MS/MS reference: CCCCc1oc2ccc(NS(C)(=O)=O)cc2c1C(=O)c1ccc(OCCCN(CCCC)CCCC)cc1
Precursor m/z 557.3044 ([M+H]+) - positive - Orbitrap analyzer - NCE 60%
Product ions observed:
44.049 5; 57.070 4; 58.065 97; 72.080 2; 86.096 7; 100.112 100; 114.127 9; 128.143 4; 142.159 16; 170.190 3
